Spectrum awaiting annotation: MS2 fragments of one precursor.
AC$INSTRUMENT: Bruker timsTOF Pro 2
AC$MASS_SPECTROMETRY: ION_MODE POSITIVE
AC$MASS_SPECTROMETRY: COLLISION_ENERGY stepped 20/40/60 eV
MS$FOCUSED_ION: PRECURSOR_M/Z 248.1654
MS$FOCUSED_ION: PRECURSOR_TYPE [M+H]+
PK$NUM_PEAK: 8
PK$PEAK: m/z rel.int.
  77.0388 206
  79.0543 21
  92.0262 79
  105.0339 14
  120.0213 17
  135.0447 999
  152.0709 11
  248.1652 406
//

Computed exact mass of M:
247.1572
Elemental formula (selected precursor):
C15H22NO2+
List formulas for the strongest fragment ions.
135.0447 C8H7O2+, 92.0262 C6H4O+, 77.0388 C6H5+
Label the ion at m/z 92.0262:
C6H4O+
Interpret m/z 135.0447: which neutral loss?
C7H15N
Key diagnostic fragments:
135.0447 = methylenedioxybenzyl or methoxybenzoyl, 77.0388 = phenyl
Molecular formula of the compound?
C15H21NO2
How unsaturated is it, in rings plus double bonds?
6
Q: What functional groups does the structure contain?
amide, methoxy, benzene ring
Putative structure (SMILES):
COc1ccccc1C(=O)NCC1CCCCC1
Identified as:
N-(cyclohexylmethyl)-2-methoxybenzamide
